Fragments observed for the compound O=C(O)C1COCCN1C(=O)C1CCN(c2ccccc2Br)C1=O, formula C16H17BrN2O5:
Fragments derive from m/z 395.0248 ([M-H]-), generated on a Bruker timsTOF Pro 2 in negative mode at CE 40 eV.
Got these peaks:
|mz|Relative intensity|
|-----|-----|
|78.919|100|
|130.050|89|
|136.079|15|
|166.052|28|
|166.070|11|
|182.081|19|
|237.986|24|
CCS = 196.1
